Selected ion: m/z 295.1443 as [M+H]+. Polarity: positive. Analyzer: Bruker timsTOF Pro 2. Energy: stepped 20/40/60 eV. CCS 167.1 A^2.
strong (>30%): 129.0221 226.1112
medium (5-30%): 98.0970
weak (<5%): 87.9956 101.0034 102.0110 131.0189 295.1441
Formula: C13H19ClN6
Groups: tertiary amine, piperidine, pyrazole, aryl chloride
Smiles: C1CN(Cc2c(Cl)cnn2C)CCC1Cn1cncn1
